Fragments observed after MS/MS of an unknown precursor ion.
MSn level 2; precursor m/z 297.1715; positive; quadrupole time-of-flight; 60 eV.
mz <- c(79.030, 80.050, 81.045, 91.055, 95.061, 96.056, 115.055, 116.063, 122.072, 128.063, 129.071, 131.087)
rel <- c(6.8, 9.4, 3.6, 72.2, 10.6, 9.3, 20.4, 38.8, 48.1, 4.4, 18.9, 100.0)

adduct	[M+H]+
formula	C17H20N4O
smiles	O=C(Cc1ccc2c(c1)CCC2)NCCNc1ncccn1
